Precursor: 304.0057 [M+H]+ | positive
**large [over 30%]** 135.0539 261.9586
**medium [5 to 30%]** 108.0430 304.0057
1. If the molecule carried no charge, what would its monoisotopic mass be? 302.9981
2. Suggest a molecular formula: C8H10IN5
3. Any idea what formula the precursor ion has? C8H11IN5+
4. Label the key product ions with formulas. 261.9586 C5H5IN5+, 135.0539 C5H5N5+
5. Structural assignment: c1(I)nn(C(C)C)c2ncnc(N)c12
6. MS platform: Orbitrap ID-X
7. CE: 45% (normalized)
